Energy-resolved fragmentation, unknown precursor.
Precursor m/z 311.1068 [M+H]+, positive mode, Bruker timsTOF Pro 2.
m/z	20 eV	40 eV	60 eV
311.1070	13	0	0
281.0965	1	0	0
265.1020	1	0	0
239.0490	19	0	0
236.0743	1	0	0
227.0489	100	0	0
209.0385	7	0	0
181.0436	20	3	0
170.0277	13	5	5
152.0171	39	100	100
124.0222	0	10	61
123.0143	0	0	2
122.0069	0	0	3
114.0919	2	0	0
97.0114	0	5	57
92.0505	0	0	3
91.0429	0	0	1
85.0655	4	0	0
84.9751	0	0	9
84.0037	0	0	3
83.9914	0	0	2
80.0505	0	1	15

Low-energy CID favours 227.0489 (C9H11N2O3S+), whereas high-energy CID favours 152.0171 (C7H6NOS+).
Peak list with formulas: 239.0490 C10H11N2O3S+; 227.0489 C9H11N2O3S+; 181.0436 C8H9N2OS+; 152.0171 C7H6NOS+; 124.0222 C6H6NS+; 80.0505 C5H6N+
Molecular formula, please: C14H18N2O4S
Deduced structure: O=C(O)CN(C(=O)c1csc(C2CC2)n1)C1CCOCC1
